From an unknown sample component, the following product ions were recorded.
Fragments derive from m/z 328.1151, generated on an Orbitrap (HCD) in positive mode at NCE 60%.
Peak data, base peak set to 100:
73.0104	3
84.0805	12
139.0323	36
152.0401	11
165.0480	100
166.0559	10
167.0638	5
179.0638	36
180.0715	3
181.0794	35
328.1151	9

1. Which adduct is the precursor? [M+H]+
2. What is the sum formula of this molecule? C14H21N3O2S2
3. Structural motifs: sulfonamide; piperidine; imidazole; thiazole
4. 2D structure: Cc1cn2c(S(=O)(=O)N3CCCCC3)c(C(C)C)nc2s1
5. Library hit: 1-{[2-METHYL-6-(PROPAN-2-YL)IMIDAZO[2,1-B][1,3]THIAZOL-5-YL]SULFONYL}PIPERIDINE
